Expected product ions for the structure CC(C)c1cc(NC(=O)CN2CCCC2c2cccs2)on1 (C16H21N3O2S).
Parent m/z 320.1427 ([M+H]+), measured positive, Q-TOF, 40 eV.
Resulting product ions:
mass/charge	norm. int.
137.043	1.00
97.011	0.73
103.055	0.24
166.069	0.16
135.027	0.15
111.027	0.11
68.013	0.10
110.060	0.07
139.040	0.07
127.087	0.06
91.054	0.06
85.040	0.06
109.011	0.05
125.034	0.04
68.050	0.04
77.038	0.03
Ion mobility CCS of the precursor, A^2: 179.7
